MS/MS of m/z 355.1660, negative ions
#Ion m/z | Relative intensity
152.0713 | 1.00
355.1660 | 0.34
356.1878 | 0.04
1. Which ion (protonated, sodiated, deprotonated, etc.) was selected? [M-H]-
2. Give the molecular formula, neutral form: C20H24N2O4
3. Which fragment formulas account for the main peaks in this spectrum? 152.0713 C8H10NO2-
4. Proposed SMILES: O=C(CCN1C(=O)C2CCCCC2C1=O)NC1COc2ccccc2C1
5. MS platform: Bruker timsTOF Pro 2
6. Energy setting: 20/40/60 eV combined
7. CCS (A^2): 186.7
